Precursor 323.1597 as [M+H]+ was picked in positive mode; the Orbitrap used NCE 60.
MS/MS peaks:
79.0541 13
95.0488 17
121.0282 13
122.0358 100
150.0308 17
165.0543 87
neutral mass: 322.1529
precursor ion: C16H23N2O5+
fragments: 165.0543 C9H9O3+; 150.0308 C8H6O3+; 122.0358 C7H6O2+
formula: C16H22N2O5
rdbe: 7
groups: carboxylic acid; amide; methoxy; tertiary amine; benzene ring; piperazine
smiles: COc1cccc(C(=O)N2CCN(C(C)C(=O)O)CC2)c1OC
